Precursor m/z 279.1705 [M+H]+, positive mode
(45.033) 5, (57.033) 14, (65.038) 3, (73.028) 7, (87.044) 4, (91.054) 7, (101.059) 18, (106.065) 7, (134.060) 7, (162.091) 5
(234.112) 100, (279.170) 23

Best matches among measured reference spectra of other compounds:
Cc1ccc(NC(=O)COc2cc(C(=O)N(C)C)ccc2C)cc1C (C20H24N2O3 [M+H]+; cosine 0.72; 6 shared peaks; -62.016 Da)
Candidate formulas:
C15H22N2O3 (+0.7 ppm), C13H24F2N2S (+1.4 ppm), C12H23FN2O4 (-3.5 ppm), C10H23ClN6O (+3.7 ppm), C9H23N6O2P (+4.4 ppm); 6 CHNOPSFCl formulas within 5 ppm
Which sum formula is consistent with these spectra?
C15H22N2O3
Formula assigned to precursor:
C15H23N2O3+
Key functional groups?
amide, secondary amine, benzene ring
Assigned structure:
CCNCc1ccccc1NC(=O)C1OCCOC1C
MS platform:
Orbitrap ID-X, MSn scans merged into one pseudo-MS2
Which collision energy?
merged NCE 20/30/40/60
